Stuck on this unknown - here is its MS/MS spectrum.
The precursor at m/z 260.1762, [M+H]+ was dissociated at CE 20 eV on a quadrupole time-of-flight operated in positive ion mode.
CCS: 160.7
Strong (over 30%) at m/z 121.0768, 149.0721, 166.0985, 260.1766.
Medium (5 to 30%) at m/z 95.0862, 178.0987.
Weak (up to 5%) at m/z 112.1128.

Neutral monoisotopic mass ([M+H]+): 260.1762 - 1.0073 = 259.1689 Da
Got 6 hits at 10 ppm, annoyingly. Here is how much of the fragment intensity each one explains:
C15H21N3O +1.8 ppm, 100%
C12H22FN3O2 -2.6 ppm, 8%
C13H26NO2P -4.6 ppm, 8%
C14H26ClNO -5.3 ppm, 8%
C8H18FN9 +7.7 ppm, 30%
Annotation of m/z 166.0985 as C8H12N3O+ requires C15H21N3O; C8H18FN9 cannot supply it.
We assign C15H21N3O, which fits the MS/MS peaks best (+1.8 ppm; RDBE = 7).
Main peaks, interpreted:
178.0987 C9H12N3O+, loss of C6H10
166.0985 C8H12N3O+, loss of C7H10
149.0721 C8H9N2O+, loss of C7H13N
121.0768 C7H9N2+, loss of C8H13NO
95.0862 C7H11+, loss of C8H11N3O
Bond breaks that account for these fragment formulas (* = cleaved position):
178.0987 *CNC(=O)C1CCc2cn[nH]c2C1
166.0985 *NC(=O)C1CCc2cn[nH]c2C1
149.0721 *C(=O)C1CCc2cn[nH]c2C1
121.0768 *C1CCc2cn[nH]c2C1
Pretty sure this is O=C(NCCC1=CCCC1)C1CCc2cn[nH]c2C1 - formula checks out as C15H21N3O.
